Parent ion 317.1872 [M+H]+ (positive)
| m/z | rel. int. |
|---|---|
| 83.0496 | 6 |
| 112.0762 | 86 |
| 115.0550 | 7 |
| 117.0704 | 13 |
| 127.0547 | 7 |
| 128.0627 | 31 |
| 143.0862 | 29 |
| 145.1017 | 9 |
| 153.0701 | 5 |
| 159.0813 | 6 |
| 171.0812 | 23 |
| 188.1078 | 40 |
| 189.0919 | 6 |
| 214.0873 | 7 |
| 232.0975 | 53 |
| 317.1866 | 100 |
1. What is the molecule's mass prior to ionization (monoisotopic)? 316.1787
2. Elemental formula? C18H24N2O3
3. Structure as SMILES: CC1CCN(C(=O)N2CCC(c3ccccc3C(=O)O)CC2)C1
4. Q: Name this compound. 2-[1-(3-methylpyrrolidine-1-carbonyl)piperidin-4-yl]benzoic acid
5. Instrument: Bruker timsTOF Pro 2
6. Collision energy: stepped 20/40/60 eV
7. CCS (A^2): 175.6
